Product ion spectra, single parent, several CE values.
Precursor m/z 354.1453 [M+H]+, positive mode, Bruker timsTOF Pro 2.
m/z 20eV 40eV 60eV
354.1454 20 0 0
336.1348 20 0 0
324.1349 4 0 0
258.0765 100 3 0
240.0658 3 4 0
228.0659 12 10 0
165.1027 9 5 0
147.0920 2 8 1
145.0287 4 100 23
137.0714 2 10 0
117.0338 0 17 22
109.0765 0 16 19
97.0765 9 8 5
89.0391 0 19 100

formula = C19H19N3O4
smiles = Cc1c(C2OCCC2NC(=O)c2cc3ccccc3c(=O)o2)cnn1C
name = N-[(2R,3S)-2-(1,5-dimethyl-1H-pyrazol-4-yl)oxolan-3-yl]-1-oxo-1H-isochromene-3-carboxamide
